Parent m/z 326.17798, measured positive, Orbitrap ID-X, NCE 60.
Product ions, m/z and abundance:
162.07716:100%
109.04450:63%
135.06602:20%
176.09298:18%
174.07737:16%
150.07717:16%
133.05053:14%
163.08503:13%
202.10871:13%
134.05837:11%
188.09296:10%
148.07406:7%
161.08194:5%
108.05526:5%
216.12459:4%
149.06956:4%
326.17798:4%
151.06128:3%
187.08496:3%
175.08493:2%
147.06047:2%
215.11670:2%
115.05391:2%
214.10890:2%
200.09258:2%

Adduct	[M+H]+
Neutral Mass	325.1703
Precursor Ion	C18H21FN5+
Fragments	176.09298 C8H10N5+; 174.07737 C8H8N5+; 162.07716 C7H8N5+; 135.06602 C6H7N4+; 109.04450 C7H6F+
Diagnostic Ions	109.04450 = fluorobenzyl
Formula	C18H20FN5
Rdbe	11
Groups	aniline nitrogen; benzene ring; piperidine; imidazole; pyrimidine; aryl fluoride
Smiles	c1nc(N2CCC(Cc3ccc(F)cc3)CC2)c2ncn(C)c2n1
